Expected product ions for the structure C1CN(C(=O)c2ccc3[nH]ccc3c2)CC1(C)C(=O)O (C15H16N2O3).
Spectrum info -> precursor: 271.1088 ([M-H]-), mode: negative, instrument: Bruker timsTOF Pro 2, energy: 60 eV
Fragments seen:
data <- data.frame(mass_to_charge = c(114.0330, 115.0437, 144.0449),
  height = c(10, 100, 11))
